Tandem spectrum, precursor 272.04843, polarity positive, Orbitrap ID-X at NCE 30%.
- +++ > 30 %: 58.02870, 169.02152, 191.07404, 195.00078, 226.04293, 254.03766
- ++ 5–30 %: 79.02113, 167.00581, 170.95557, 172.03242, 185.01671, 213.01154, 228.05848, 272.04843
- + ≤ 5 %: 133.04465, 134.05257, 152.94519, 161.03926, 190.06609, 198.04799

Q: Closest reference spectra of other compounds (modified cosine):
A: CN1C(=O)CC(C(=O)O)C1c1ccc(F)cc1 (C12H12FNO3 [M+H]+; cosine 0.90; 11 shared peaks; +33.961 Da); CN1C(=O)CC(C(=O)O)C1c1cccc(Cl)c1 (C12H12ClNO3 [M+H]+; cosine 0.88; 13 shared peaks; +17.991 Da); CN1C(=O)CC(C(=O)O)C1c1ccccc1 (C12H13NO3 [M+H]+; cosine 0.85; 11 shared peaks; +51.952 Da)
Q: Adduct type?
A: [M+H]+
Q: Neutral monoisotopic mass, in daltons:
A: 271.0411
Q: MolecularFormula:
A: C12H11ClFNO3
Q: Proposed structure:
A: Fc1cc(C2C(C(=O)O)CC(=O)N2C)ccc1Cl
Q: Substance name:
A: 2-(4-chloro-3-fluorophenyl)-1-methyl-5-oxopyrrolidine-3-carboxylic acid
